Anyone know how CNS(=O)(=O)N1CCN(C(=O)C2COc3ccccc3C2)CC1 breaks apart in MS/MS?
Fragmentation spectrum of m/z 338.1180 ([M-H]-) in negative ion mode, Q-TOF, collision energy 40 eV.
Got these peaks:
# intense, 30-100%
133.0657	159.0459	245.1300
# moderate, 5-30%
93.9972	131.0503	146.0611	147.0448	158.0610	176.0717
# faint, 0-5%
108.0124	109.0079	119.0502	135.0231	172.0766
CCS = 184.2
